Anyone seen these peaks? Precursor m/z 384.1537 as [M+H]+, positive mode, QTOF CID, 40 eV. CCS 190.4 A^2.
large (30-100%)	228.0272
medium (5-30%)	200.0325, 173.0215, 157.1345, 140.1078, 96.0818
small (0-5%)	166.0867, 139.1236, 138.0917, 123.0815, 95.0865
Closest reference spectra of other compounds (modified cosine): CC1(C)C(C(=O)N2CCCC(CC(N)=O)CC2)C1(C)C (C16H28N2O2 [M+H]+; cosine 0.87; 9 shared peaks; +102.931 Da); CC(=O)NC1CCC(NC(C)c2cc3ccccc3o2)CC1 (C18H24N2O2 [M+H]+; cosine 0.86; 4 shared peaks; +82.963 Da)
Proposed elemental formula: C18H20F3N3O3
Major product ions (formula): 228.0272 C10H5F3NO2+; 157.1345 C8H17N2O+; 140.1078 C8H14NO+
What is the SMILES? NC(=O)CCC1CCCN(C(=O)c2cc3ccc(OC(F)(F)F)cc3[nH]2)C1
